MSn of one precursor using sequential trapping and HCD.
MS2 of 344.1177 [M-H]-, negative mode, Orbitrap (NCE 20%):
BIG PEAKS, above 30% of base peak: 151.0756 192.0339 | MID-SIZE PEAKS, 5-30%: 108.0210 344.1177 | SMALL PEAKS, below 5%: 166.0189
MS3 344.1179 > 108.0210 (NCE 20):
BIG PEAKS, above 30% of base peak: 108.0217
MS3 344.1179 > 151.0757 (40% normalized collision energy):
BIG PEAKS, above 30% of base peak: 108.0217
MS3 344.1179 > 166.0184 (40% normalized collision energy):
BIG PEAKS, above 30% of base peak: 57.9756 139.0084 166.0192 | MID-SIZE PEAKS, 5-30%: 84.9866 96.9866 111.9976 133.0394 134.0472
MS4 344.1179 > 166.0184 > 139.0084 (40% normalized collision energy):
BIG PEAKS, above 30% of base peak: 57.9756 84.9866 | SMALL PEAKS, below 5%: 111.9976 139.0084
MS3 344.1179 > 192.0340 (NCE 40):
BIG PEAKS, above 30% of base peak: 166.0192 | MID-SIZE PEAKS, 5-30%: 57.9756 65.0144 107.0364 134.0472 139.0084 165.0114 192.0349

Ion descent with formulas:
C16H18N5O2S- -(C7H7N5S)-> C9H11O2-
C16H18N5O2S- -(C11H14O2)-> C5H4N5S- -(CHN)-> C4H3N4S-
C16H18N5O2S- -(C9H12O2)-> C7H6N5S-
formula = C16H19N5O2S
class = Purines and purine derivatives
smiles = CCCOc1ccc(OCCSc2nc3ncnc(N)c3[nH]2)cc1
